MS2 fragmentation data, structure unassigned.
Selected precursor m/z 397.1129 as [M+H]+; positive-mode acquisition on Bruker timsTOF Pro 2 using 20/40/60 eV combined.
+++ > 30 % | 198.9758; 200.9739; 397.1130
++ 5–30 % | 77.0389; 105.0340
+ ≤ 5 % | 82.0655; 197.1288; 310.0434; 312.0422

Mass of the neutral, [M+H]+ basis: 397.1129 - 1.0073 = 396.1056 Da
The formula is C18H25BrN2O3 (+1.9 ppm, RDBE 7).
Reading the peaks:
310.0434 C14H17BrNO2+, loss of morpholine (C4H9NO)
198.9758 C8H8BrO+, loss of C10H18N2O2
105.0340 C7H5O+, loss of C11H21BrN2O2
77.0389 C6H5+, loss of C12H21BrN2O3; phenyl
Cleavage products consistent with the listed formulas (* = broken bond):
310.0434 *C(=O)C1CCCN(Cc2ccc(OC)c(Br)c2)C1
198.9758 *Cc1ccc(OC)c(Br)c1
105.0340 *c1ccc(OC)c(*)c1
So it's COc1ccc(CN2CCCC(C(=O)N3CCOCC3)C2)cc1Br, which fits C18H25BrN2O3.
